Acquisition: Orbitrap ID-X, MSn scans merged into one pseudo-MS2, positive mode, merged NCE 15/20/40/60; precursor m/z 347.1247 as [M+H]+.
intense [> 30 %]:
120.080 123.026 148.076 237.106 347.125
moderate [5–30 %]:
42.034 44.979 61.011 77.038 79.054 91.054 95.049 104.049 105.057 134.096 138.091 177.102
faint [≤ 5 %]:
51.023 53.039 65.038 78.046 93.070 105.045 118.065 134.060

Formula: C18H22N2OS2
Smiles: C1CC(c2cccs2)SCCN1C(=O)c1cccc(N(C)C)c1
